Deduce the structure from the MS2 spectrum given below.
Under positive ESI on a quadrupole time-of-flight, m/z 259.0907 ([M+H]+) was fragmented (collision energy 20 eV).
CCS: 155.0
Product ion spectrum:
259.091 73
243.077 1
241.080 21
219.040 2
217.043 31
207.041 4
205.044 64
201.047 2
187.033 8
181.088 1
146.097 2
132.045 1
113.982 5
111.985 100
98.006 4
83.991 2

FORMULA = C14H14N2OS
SMILES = C=CCCc1ccccc1NC(=O)c1cscn1
